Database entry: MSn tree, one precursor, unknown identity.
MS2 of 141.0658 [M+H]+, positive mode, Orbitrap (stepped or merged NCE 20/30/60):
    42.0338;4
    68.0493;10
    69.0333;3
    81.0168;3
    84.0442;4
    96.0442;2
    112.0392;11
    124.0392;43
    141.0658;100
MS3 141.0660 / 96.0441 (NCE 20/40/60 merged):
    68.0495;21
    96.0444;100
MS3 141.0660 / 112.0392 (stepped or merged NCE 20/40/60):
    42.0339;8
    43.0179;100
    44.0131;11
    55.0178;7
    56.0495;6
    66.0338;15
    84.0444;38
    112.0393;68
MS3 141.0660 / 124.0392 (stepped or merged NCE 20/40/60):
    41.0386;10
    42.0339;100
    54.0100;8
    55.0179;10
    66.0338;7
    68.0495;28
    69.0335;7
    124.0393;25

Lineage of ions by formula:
C6H9N2O2+, minus CH3NO gives C5H6NO+
C6H9N2O2+, minus CH3N gives C5H6NO2+
C6H9N2O2+, minus H3N gives C6H6NO2+
1. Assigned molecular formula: C6H8N2O2
2. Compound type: Organic nitrogen compounds > Organonitrogen compounds > Amines
3. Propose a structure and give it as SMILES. O=c1[nH]oc2c1CCNC2
4. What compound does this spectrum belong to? gaboxadol
